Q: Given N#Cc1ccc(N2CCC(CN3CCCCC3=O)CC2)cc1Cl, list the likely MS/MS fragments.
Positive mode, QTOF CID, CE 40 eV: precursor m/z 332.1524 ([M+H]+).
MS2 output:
Large (30-100%) at m/z 233.0847 [C13H14ClN2+].
Medium (5-30%) at m/z 84.0818 [C5H10N+] 112.0764 [C6H10NO+] 165.0224 [C8H6ClN2+] 179.0379 [C9H8ClN2+] 180.1389 [C11H18NO+] 204.0456 231.0693 [C13H12ClN2+].
